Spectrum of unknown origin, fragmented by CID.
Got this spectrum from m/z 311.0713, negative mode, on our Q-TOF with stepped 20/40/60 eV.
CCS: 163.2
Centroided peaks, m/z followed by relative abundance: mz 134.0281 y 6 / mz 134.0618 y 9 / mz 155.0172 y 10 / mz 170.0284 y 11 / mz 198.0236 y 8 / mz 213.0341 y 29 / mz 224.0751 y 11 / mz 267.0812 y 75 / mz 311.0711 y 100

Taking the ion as [M-H]-, the neutral mass is 311.0713 + 1.0073 = 312.0786 Da.
Accurate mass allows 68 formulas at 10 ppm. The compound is C13H16N2O5S (+1.9 ppm, 7 rings plus double bonds).
The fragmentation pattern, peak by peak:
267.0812 C12H15N2O3S-, loss of carbon dioxide (CO2)
224.0751 C11H14NO2S-, loss of C2HNO3
213.0341 C8H9N2O3S-, loss of C5H6O2
198.0236 C8H8NO3S-, loss of C5H7NO2
170.0284 C7H8NO2S-, loss of C6H7NO3
155.0172 C7H7O2S-, loss of C6H8N2O3
134.0618 C8H8NO-, loss of C5H7NO4S
Structural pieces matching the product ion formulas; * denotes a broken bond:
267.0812 *C1CCN(S(=O)(=O)c2ccc(C)c(C(N)=O)c2)C1
224.0751 *c1cc(S(=O)(=O)N2CCC(*)C2)ccc1C
213.0341 *N(*)S(=O)(=O)c1ccc(C)c(C(N)=O)c1
198.0236 *S(=O)(=O)c1ccc(C)c(C(N)=O)c1
Matched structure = 1-(3-carbamoyl-4-methylbenzenesulfonyl)pyrrolidine-3-carboxylic acid, C13H16N2O5S, Cc1ccc(S(=O)(=O)N2CCC(C(=O)O)C2)cc1C(N)=O
